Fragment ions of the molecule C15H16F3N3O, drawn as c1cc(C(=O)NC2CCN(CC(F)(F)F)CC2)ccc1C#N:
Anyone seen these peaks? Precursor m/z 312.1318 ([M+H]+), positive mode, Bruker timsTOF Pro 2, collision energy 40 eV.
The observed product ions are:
strong (>30%): 166.0847 [C7H11F3N+] 130.0302 [C8H4NO+]
medium (5-30%): 138.0536 [C5H7F3N+] 110.0221 [C3H3F3N+] 112.0377 [C3H5F3N+] 102.0348 164.0693 [C7H9F3N+]
weak (<5%): 124.0377 [C4H5F3N+] 92.0319 [C3H4F2N+] 151.0619 [C6H8F3N+] 147.0560 [C8H7N2O+]
Collision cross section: 172.2
